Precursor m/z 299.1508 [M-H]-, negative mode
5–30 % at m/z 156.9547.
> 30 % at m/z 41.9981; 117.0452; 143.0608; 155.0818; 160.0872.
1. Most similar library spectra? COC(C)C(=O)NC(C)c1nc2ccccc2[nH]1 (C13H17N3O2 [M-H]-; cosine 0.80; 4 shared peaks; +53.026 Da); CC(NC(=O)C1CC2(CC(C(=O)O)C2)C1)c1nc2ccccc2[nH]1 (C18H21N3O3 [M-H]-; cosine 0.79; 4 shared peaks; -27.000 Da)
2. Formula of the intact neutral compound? C16H20N4O2
3. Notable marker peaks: 41.9981 = cyanate
4. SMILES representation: CC(NC(=O)C1CCN(C)C(=O)C1)c1nc2ccccc2[nH]1
5. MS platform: Orbitrap ID-X
6. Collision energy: NCE 60
